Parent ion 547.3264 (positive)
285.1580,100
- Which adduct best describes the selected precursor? [2M+Na]+
- Monoisotopic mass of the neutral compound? 262.1681
- What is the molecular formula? C15H22N2O2
- Annotate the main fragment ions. 285.1580 C15H22N2NaO2+
- Which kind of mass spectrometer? Bruker timsTOF Pro 2
- Energy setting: 40 eV
- Collision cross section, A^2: 230.6
